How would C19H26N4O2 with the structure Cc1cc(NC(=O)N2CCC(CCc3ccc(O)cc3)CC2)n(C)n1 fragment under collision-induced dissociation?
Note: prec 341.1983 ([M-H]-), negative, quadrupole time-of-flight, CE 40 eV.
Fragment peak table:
# +++ (over 30%)
204.1397 [C13H18NO-]
# ++ (5 to 30%)
341.1988 [C19H25N4O2-] 202.1247 [C13H16NO-] 136.0521 [C6H6N3O-] 121.0281 106.0429 [C5H4N3-]
